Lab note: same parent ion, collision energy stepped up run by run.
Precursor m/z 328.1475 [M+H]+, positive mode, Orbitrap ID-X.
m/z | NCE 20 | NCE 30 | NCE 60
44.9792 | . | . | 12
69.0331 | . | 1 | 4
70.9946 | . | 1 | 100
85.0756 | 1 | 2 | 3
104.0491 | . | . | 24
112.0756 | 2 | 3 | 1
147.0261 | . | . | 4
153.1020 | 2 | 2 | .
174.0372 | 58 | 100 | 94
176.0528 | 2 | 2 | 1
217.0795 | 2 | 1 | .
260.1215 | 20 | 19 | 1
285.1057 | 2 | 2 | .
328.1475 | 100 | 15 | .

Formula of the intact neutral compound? C18H21N3OS. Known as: 1-cyclopropanecarbonyl-4-[(2-phenyl-1,3-thiazol-4-yl)methyl]piperazine. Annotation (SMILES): O=C(C1CC1)N1CCN(Cc2csc(-c3ccccc3)n2)CC1.
